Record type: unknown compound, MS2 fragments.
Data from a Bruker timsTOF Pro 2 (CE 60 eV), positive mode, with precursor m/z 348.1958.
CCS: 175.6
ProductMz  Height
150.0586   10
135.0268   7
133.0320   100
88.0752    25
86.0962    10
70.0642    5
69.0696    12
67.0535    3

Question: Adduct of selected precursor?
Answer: [M+H]+
Question: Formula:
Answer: C15H29N3O4S
Question: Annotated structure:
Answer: CCC(C)(CNC(=O)NCC1CCS(=O)(=O)C1)N1CCOCC1
